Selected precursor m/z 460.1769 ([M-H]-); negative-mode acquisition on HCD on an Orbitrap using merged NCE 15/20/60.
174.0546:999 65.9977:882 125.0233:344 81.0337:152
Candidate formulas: C27H27NO6 (+0.7 ppm), C16H29F6NO7 (-1.4 ppm), C18H36ClNO8S (-1.8 ppm), C11H27F4N7O8 (-3.4 ppm), C22H36ClNO3S2 (+3.6 ppm); 99 CHNOPSFCl formulas within 5 ppm
What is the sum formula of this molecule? C27H27NO6
Molecular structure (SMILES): CCCCOc1ccccc1C1C(C(=O)OCc2ccccc2)=C(N)Oc2cc(C)oc(=O)c21
Library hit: benzyl 2-amino-4-(2-butoxyphenyl)-7-methyl-5-oxo-4H,5H-pyrano[4,3-b]pyran-3-carboxylate
